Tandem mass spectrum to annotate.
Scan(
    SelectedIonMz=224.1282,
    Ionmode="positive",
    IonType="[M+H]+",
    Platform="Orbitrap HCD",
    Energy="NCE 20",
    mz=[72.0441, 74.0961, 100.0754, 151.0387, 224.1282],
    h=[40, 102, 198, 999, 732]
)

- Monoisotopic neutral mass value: 223.1208
- Precursor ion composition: C12H18NO3+
- Note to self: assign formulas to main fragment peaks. 151.0387 C8H7O3+; 100.0754 C5H10NO+; 74.0961 C4H12N+; 72.0441 C3H6NO+
- m/z 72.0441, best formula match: C3H6NO+
- Losses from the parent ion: C4H11N (diethylamine) to 151.0387
- What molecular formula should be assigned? C12H17NO3
- Unsaturation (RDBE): 5
- To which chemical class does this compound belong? Phenols / Methoxyphenols
- Moieties: amide; phenol; methoxy; benzene ring
- What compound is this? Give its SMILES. CCN(CC)C(=O)c1ccc(O)c(OC)c1
- What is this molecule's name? Ethamivan
